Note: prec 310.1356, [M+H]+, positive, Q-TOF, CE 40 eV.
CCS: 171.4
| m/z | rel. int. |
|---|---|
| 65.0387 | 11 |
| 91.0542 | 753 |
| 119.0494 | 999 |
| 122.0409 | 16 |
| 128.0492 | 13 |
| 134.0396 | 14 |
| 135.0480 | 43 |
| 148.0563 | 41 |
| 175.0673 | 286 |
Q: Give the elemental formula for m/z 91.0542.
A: C7H7+
Q: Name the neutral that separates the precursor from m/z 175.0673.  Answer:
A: C8H9NO
Q: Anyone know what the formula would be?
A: C18H16FN3O
Q: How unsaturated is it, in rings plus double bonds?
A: 12
Q: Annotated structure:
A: Cc1ccccc1C(=O)NCc1ccn(-c2ccccc2F)n1
